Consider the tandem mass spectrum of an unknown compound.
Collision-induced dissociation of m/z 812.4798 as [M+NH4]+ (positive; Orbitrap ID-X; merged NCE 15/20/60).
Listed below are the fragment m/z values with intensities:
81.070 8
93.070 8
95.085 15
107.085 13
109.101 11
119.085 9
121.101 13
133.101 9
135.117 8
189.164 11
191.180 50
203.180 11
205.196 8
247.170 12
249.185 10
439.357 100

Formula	C42H66O14
Name	Wedelin
Smiles	CC1(C)CCC2(C(=O)OC3OC(CO)C(O)C(O)C3O)CCC3(C)C(=CCC4C5(C)CCC(OC6OC(C(=O)O)C(O)C(O)C6O)C(C)(C)C5CCC43C)C2C1
